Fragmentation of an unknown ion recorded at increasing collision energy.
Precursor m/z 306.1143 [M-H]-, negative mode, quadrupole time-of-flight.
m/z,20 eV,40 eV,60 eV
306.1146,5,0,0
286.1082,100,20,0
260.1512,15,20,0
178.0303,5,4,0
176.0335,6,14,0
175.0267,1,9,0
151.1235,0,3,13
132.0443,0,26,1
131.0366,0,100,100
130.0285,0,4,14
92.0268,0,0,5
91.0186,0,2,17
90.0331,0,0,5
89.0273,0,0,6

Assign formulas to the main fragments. 286.1082 C16H16NO4-; 176.0335 C9H6NO3-; 132.0443 C8H6NO-; 130.0285 C8H4NO-; 91.0186 C6H3O-. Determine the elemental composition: C16H18FNO4. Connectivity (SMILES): c1cc(C(=O)OC2(C3CCOC3)CC2)cc(NC(C)=O)c1F.
